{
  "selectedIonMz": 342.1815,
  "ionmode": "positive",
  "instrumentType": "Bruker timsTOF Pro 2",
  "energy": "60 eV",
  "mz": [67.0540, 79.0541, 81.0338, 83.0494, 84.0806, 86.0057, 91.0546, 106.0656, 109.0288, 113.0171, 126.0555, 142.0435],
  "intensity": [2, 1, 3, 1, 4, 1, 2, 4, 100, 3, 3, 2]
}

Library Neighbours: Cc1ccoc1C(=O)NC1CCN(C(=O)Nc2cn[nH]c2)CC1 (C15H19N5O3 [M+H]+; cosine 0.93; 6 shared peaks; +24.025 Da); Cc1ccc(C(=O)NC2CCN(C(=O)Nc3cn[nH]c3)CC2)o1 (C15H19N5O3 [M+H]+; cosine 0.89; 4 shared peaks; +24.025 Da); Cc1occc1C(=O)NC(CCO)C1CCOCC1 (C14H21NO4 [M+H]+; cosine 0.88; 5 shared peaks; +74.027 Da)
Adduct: [M+H]+
Formula: C19H23N3O3
Groups: amide; urea; benzene ring; piperidine; furan
Smiles: Cc1ccc(NC(=O)N2CCC(NC(=O)c3occc3C)CC2)cc1
